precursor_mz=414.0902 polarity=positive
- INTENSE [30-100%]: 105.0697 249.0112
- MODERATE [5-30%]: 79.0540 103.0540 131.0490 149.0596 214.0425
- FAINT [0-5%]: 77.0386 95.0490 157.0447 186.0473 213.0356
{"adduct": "[M+H]+", "neutral_mass": "413.0830", "candidate_formulas": "C22H17ClFNO4 (-0.2 ppm), C18H16ClN7OS (+0.9 ppm), C17H21Cl2N5OS (-3.5 ppm); 112 CHNOPSFCl formulas within 5 ppm", "formula": "C22H17ClFNO4", "precursor_ion": "C22H18ClFNO4+", "class": "Benzene and substituted derivatives / Benzoic acids and derivatives", "smiles": "c1(C(=O)NC(C)c2ccc(C(=O)O)cc2)cc(Cl)ccc1Oc1ccc(F)cc1", "instrument": "Orbitrap ID-X", "collision_energy": "NCE 60%"}
